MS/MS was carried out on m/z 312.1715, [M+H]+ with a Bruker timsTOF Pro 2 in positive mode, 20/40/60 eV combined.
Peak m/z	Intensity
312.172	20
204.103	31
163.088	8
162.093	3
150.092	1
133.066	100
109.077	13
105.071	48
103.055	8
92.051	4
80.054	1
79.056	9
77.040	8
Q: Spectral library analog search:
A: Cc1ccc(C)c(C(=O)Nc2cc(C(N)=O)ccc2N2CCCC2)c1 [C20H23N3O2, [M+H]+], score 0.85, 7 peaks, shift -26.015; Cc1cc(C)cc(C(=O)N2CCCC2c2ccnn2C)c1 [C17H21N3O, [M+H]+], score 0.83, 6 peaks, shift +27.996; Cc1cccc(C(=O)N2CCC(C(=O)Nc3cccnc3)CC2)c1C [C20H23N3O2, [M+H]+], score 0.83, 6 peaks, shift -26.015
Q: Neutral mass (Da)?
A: 311.1634
Q: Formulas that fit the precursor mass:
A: C18H21N3O2 (+2.7 ppm), C12H23F2N3O4 (-4.6 ppm), C13H21F4N3O (+6.9 ppm), C12H26ClN3O4 (+9.8 ppm); 25 CHNOPSFCl formulas within 10 ppm
Q: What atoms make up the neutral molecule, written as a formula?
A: C18H21N3O2
Q: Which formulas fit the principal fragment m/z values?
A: 204.103 C12H14NO2+, 163.088 C9H11N2O+, 133.066 C9H9O+, 109.077 C6H9N2+, 105.071 C8H9+, 103.055 C8H7+, 92.051 C6H6N+, 77.040 C6H5+
Q: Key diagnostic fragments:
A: 77.040 = phenyl
Q: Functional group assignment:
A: amide; benzene ring; pyridine
Q: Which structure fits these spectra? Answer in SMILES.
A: Cc1cc(C)cc(C(=O)NCCC(=O)NCc2cccnc2)c1
